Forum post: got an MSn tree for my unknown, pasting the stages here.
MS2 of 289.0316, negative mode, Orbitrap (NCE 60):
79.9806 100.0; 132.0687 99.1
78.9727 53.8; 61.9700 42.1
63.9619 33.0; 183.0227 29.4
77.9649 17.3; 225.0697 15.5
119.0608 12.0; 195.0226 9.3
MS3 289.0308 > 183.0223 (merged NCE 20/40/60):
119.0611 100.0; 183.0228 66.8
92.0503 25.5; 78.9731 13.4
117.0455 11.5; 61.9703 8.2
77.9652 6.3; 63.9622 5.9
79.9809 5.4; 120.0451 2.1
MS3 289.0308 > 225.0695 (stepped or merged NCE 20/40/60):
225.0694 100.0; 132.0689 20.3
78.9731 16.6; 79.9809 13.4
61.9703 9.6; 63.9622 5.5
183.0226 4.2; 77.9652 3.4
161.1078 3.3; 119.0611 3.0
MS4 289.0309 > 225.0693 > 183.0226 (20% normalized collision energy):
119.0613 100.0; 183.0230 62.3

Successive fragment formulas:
C10H13N2O4S2- -(C3H6O2S)-> C7H7N2O2S-
C10H13N2O4S2- -(O2S)-> C10H13N2O2S- -(C3H6)-> C7H7N2O2S-
Adduct	[M-H]-
Formula	C10H14N2O4S2
Class	Benzene and substituted derivatives / Sulfanilides
Smiles	NS(=O)(=O)c1ccc(N2CCCCS2(=O)=O)cc1
Name	sultiame
